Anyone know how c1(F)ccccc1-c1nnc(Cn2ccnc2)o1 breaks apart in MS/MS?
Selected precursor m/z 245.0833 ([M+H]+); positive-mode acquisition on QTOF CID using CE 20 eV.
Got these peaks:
```text
	(245.0841,100%) <C12H10FN4O+>
	(123.0246,50%)
	(177.0466,42%) <C9H6FN2O+>
	(121.0452,27%)
	(81.0456,12%)
	(124.0511,6%)
	(101.0389,3%)
```
